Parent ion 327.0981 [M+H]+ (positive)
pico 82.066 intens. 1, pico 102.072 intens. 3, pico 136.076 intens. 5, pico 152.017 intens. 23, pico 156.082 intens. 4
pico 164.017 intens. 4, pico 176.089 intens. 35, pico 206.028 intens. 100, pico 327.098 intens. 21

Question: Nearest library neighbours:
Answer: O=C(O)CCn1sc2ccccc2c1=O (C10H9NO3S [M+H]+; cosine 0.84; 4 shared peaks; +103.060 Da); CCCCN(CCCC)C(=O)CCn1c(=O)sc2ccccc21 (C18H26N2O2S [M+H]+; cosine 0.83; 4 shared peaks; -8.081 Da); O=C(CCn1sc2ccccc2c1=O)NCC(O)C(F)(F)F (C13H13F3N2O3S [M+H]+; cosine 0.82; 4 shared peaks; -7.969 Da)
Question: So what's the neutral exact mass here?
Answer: 326.0901
Question: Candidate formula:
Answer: C15H16F2N2O2S
Question: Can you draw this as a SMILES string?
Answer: s1c2ccccc2c(=O)n1CCC(=O)NC1(C)CC(F)(F)C1
Question: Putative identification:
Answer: N-(3,3-difluoro-1-methylcyclobutyl)-3-(3-oxo-2,3-dihydro-1,2-benzothiazol-2-yl)propanamide
Question: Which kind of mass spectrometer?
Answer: Bruker timsTOF Pro 2
Question: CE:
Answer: 20 eV
Question: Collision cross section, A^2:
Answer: 173.7
